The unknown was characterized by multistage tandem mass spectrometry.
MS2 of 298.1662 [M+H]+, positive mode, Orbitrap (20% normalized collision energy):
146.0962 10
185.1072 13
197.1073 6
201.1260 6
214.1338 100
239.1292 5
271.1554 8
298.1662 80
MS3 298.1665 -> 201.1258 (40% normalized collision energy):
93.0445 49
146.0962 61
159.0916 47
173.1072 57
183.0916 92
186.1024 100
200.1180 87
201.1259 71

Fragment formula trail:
C16H20N5O+ -(C4H5N2O)-> C12H15N3+
Formula	C16H19N5O
Smiles	Cc1ccc(C)c(-n2ncc(NCc3noc(C)n3)c2C)c1
